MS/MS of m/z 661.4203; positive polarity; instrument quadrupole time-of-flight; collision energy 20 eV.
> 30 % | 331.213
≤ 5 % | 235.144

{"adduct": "[2M+H]+", "formula": "C18H26N4O2", "smiles": "Cc1c(C2C(NC(C)CCc3ccco3)CC(=O)N2C)cnn1C"}
